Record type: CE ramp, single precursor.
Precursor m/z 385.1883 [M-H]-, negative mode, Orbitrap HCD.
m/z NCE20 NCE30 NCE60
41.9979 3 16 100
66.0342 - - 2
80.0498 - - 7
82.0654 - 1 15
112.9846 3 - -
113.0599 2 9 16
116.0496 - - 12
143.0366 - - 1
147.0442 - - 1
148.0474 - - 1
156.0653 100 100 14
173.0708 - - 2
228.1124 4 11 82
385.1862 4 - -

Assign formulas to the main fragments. 41.9979 CNO-. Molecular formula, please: C20H26N4O4. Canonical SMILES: CCC(C)C(NC(=O)N1CCN(C(=O)c2cc3ccccc3[nH]2)CC1)C(=O)O.
